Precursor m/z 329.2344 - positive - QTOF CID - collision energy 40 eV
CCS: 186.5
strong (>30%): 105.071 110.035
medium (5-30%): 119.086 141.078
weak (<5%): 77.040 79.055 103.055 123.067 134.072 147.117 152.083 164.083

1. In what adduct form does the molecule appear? [M+H]+
2. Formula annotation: C19H28N4O
3. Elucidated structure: Cc1ccccc1C(C(C)C)N(C)C(=O)c1cnn(C(C)C)c1N
